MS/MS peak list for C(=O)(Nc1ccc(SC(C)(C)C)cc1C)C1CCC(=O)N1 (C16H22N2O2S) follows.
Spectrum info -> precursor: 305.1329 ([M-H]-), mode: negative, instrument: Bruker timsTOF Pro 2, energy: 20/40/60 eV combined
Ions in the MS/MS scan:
strong (>30%): 164.018 248.063 305.133
medium (5-30%): 136.023
